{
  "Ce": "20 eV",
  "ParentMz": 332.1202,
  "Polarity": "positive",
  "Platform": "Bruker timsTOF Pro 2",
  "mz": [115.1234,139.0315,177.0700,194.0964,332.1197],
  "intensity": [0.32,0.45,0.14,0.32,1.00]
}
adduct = [M+H]+
formula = C14H22ClN3O2S
smiles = CC(c1ccccc1Cl)N1CCCC(CNS(N)(=O)=O)C1
